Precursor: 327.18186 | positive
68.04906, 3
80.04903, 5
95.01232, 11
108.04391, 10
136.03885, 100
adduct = [M+H]+
formula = C18H22N4O2
precursor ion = C18H23N4O2+
fragments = 136.03885 C7H6NO2+; 108.04391 C6H6NO+; 80.04903 C5H6N+
smiles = COc1ncccc1C(=O)N1C2CCC1CC(n1cc(C)cn1)C2
instrument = Orbitrap ID-X
collision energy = 60% (normalized)
